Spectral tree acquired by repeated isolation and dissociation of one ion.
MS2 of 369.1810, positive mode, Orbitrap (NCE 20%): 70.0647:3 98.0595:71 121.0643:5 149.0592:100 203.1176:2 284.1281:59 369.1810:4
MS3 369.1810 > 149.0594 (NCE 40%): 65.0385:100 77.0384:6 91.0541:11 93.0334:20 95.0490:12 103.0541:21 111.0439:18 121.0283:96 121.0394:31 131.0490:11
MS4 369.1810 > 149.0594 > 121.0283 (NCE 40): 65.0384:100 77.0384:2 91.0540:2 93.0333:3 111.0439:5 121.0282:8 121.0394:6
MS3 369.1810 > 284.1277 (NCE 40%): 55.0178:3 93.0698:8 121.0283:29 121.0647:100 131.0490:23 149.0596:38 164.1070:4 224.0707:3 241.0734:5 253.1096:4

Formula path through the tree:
C21H25N2O4+ -(C12H16N2O2)-> C9H9O2+ -(C2H4)-> C7H5O2+
C21H25N2O4+ -(C4H7NO)-> C17H18NO3+
1. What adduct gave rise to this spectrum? [M+H]+
2. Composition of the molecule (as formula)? C21H24N2O4
3. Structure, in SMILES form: CCOc1ccccc1C(=O)N(CN1CCCC1=O)c1ccccc1OC
